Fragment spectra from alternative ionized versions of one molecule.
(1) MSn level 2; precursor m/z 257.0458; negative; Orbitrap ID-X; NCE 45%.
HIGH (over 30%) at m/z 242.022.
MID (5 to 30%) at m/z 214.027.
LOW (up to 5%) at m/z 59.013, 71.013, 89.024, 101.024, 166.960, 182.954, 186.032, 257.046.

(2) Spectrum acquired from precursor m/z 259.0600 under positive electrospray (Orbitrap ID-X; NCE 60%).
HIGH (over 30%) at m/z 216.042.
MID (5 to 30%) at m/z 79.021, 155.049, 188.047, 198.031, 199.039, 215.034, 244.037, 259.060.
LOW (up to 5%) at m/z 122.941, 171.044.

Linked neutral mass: 258.0531 from 257.0458 as [M-H]-; 258.0527 from 259.0600 as [M+H]+
Formula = C14H10O5
Fragments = from the [M+H]+ precursor, 244.037 C13H8O5+, 216.042 C12H8O4+, 215.034 C12H7O4+, 199.039 C12H7O3+, 198.031 C12H6O3+
Smiles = COc1cc(O)c2c(=O)c3cc(O)ccc3oc2c1
Name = Gentisin
